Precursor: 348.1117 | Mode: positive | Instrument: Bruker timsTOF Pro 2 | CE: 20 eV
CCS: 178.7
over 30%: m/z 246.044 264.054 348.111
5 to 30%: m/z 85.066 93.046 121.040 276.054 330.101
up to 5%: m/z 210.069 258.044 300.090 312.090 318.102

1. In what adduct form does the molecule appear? [M+H]+
2. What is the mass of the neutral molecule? 347.1037
3. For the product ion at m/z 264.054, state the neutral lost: C5H8O
4. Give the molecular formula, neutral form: C17H18ClN3O3
5. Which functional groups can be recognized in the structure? amide; benzene ring; aryl chloride
6. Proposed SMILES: Cc1cnc(C(=O)Nc2cc(Cl)ccc2OCC2CCOC2)cn1
7. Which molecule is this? N-{5-chloro-2-[(oxolan-3-yl)methoxy]phenyl}-5-methylpyrazine-2-carboxamide
